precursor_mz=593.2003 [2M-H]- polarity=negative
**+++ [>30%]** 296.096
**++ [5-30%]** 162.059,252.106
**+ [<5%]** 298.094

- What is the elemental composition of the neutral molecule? C14H19NO4S
- Assign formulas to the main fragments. 296.096 C14H18NO4S-; 252.106 C13H18NO2S-; 162.059 C6H12NO2S-
- What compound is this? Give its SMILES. CC(C)C1(S(=O)(=O)NCc2cccc(C(=O)O)c2)CC1
- Title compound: 3-{[1-(propan-2-yl)cyclopropanesulfonamido]methyl}benzoic acid
- Instrument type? Bruker timsTOF Pro 2
- Which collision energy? 40 eV
- CCS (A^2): 241.4
